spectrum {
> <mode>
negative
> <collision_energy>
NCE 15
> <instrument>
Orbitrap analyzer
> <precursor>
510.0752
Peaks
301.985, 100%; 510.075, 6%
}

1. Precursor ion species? [M-H]-
2. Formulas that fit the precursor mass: C28H10FN7O3 (-0.9 ppm), C24H21ClF3NO4S (-1.4 ppm), C23H19ClN5O5P (+2.4 ppm), C17H12F3N9O7 (+2.5 ppm), C20H22F4NO6PS (-3.3 ppm); 260 CHNOPSFCl formulas within 5 ppm
3. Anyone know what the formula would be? C24H21ClF3NO4S
4. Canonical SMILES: CC(c1ccc(F)cc1CCCC(=O)O)N(c1cc(F)ccc1F)S(=O)(=O)c1ccc(Cl)cc1
